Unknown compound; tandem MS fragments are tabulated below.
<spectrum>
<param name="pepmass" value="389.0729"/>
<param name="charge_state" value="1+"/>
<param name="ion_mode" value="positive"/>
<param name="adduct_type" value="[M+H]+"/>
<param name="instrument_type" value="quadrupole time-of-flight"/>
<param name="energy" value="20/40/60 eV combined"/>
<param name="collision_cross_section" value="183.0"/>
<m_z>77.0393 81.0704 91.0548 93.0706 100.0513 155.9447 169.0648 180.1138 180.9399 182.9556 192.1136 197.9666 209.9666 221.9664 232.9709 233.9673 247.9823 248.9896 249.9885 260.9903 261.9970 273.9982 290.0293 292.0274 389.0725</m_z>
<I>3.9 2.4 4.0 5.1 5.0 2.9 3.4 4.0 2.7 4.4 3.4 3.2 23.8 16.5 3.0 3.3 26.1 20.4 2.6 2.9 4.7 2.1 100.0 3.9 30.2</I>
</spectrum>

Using [M+H]+, the arithmetic 389.0729 - 1.0073 gives 388.0656 Da for M.
Elemental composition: C16H17BrN6O, +2.3 ppm, RDBE 11.
Sub-formulas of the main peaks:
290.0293 C13H13BrN3+, loss of C3H5N3O
261.9970 C11H9BrN3+, loss of C5H9N3O
247.9823 C10H7BrN3+, loss of C6H11N3O
221.9664 C8H5BrN3+, loss of C8H13N3O
209.9666 C7H5BrN3+, loss of C9H13N3O
182.9556 C6H4BrN2+, loss of C10H14N4O
100.0513 C3H6N3O+, loss of C13H12BrN3
93.0706 C7H9+, loss of C9H9BrN6O
91.0548 C7H7+, loss of C9H11BrN6O
Possible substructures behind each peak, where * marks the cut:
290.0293 *C1C(C2CC2)CCN1c1ncc(Br)cc1C#N
247.9823 *C1CCN(c2ncc(Br)cc2C#N)C1*
221.9664 *CCN(*)c1ncc(Br)cc1C#N
209.9666 *CN(*)c1ncc(Br)cc1C#N
Best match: Cn1c(C2C(C3CC3)CCN2c2ncc(Br)cc2C#N)n[nH]c1=O [C16H17BrN6O]
Isomers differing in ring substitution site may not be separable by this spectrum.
